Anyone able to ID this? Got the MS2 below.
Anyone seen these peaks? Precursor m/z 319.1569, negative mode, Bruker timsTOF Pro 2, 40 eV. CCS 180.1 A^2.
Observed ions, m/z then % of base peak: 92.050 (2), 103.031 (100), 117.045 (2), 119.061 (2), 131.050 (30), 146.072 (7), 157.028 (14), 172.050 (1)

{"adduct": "[M-H]-", "formula": "C19H20N4O", "groups": "amide; nitrile; benzene ring; pyridine", "name": "2-[(5-cyanopyridin-2-yl)(methyl)amino]-N-[(1-phenylcyclopropyl)methyl]acetamide", "smiles": "CN(CC(=O)NCC1(c2ccccc2)CC1)c1ccc(C#N)cn1"}
